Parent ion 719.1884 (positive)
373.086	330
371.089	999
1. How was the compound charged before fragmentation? [2M+Na]+
2. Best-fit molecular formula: C16H17ClN4O3
3. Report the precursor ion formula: C32H34Cl2N8NaO6+
4. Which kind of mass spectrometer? Bruker timsTOF Pro 2
5. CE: 20 eV
6. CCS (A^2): 261.2
